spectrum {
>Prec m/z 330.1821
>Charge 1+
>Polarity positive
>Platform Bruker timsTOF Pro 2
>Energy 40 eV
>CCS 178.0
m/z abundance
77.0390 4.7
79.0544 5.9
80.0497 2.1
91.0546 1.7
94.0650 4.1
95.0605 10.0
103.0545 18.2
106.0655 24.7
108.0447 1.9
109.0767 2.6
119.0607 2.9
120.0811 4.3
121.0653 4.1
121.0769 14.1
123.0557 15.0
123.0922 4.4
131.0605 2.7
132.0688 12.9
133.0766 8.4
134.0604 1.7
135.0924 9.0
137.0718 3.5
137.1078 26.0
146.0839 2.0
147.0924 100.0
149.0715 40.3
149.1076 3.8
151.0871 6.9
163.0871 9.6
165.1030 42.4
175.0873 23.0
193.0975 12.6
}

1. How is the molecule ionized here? [M+H]+
2. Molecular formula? C18H23N3O3
3. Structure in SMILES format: Cn1cc(C(=O)NC(CO)c2ccccc2)c(C2CCOCC2)n1
